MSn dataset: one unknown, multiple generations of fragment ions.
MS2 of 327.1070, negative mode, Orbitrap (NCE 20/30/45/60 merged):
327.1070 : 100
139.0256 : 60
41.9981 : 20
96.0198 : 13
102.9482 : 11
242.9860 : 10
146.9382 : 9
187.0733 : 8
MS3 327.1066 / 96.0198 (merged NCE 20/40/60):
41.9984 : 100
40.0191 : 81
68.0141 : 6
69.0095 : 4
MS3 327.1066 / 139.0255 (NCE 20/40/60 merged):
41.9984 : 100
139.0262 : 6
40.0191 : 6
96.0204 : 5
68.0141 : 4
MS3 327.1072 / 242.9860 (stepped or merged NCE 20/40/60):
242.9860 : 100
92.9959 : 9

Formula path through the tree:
C14H14F3N4O2-, minus C11H12F3NO gives C3H2N3O-
C14H14F3N4O2-, minus C10H11F3 gives C4H3N4O2-
Ion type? [M-H]-
Q: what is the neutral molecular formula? C14H15F3N4O2
Structure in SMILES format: CC(C)(C(=O)NCc1n[nH]c(=O)[nH]1)c1cccc(C(F)(F)F)c1
